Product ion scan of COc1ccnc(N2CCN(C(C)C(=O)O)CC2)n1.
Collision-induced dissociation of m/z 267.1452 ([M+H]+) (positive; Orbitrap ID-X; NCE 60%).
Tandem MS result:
152.0814 <100>
70.0648 <57>
95.0600 <49>
109.0392 <42>
178.0972 <38>
83.0600 <36>
96.0440 <35>
124.0865 <19>
68.0491 <17>
42.0337 <14>
137.0580 <10>
44.0493 <10>
70.0284 <9>
56.0492 <9>
111.0548 <8>
126.0658 <8>
93.0443 <8>
78.0335 <7>
138.0658 <6>
127.0499 <6>
